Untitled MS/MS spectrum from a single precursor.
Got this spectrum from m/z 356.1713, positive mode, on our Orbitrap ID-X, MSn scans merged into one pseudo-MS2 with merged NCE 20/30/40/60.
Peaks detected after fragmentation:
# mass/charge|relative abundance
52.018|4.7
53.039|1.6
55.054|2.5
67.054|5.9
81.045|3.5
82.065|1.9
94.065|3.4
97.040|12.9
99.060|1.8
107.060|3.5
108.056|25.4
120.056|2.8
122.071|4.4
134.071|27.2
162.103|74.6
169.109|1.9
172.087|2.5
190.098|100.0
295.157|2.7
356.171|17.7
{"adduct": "[M+H]+", "formula": "C18H21N5O3", "smiles": "COC(=O)Nc1ccc(NC(=O)C2CCCN(c3cnccn3)C2)cc1"}
